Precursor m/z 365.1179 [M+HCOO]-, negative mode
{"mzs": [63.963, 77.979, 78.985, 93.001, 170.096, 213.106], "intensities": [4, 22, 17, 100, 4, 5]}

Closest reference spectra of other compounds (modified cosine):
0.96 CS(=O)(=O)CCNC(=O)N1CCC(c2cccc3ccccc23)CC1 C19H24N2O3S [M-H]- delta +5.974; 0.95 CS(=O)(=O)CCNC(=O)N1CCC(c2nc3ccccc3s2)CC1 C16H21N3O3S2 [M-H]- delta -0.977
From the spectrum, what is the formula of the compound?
C16H20N2O3S
Product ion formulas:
170.096 C12H12N-, 93.001 C2H5O2S-, 78.985 CH3O2S-, 77.979 CH2O2S-, 63.963 O2S-
SMILES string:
CN(Cc1cccc2ccccc12)C(=O)NCCS(C)(=O)=O
Name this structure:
3-(2-methanesulfonylethyl)-1-methyl-1-[(naphthalen-1-yl)methyl]urea
Which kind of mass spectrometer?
Bruker timsTOF Pro 2
Collision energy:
40 eV
Collision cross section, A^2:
188.3
